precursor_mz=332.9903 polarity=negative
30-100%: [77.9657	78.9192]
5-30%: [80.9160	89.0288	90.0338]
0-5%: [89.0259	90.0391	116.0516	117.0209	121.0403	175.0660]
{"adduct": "[M-H]-", "formula": "C11H15BrN2O3S", "diagnostic_ions": "78.9192 = bromide", "rdbe": "5", "smiles": "CCN(CC)C(=O)c1ccc(Br)c(S(N)(=O)=O)c1", "instrument": "Bruker timsTOF Pro 2", "collision_energy": "60 eV", "ccs": "167.0"}
